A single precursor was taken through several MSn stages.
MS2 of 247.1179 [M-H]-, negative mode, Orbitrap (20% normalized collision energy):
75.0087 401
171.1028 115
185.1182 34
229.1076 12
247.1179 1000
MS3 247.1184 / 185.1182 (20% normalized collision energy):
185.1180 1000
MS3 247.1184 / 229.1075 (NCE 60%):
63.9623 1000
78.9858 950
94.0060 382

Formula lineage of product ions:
C11H19O6-, minus CH2O3 gives C10H17O3-
C11H19O6-, minus H2O gives C11H17O5-
Question: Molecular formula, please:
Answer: C11H20O6
Question: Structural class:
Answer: Organic acids and derivatives > Hydroxy acids and derivatives
Question: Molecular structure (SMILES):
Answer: O=C(O)CCCCCCCC(O)C(O)C(=O)O
Question: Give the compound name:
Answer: 2,3-Dihydroxyundecanedioic acid
